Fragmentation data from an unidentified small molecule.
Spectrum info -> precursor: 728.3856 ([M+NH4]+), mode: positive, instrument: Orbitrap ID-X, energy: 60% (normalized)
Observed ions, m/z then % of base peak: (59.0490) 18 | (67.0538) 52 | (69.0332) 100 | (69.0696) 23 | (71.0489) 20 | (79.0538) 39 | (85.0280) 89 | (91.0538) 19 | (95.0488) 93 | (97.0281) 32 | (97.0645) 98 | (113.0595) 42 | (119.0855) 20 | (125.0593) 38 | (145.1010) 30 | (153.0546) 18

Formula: C36H54O14
Np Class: Terpenoids / Steroids
Smiles: COC1CC(OC2CCC3(C=O)C4CCC5(C)C(C6=CC(=O)OC6)CCC5(O)C4CCC3(O)C2)OC(C)C1OC1OC(CO)C(O)C(O)C1O
Name: Strophanthin K
Reported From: Strophanthus kombe, Adonis tianschanica, Adonis mongolica
